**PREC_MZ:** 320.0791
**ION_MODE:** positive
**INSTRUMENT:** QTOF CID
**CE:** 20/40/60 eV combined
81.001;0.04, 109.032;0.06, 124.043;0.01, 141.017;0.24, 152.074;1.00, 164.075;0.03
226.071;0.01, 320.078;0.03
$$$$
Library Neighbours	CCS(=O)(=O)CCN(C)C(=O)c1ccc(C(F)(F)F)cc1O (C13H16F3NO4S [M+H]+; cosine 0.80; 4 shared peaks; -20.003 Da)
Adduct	[M+H]+
Formula	C13H18FNO3S2
Name	N-[2-(ethanesulfonyl)ethyl]-2-[(4-fluorophenyl)sulfanyl]-N-methylacetamide
Smiles	CCS(=O)(=O)CCN(C)C(=O)CSc1ccc(F)cc1
